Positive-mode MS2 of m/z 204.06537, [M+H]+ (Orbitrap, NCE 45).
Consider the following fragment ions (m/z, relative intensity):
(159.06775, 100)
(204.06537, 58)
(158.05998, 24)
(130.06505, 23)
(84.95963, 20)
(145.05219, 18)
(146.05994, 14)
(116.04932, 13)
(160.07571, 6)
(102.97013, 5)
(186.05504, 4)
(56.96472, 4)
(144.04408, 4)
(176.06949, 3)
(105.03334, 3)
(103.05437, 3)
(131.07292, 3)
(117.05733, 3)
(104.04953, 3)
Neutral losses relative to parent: H2O (water) to 186.05504, CO2 (carbon dioxide) to 160.07571, CH2O2 (formic acid (or H2O + CO)) to 158.05998
Elemental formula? C11H9NO3
What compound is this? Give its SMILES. O=C(O)Cn1ccc(=O)c2ccccc21
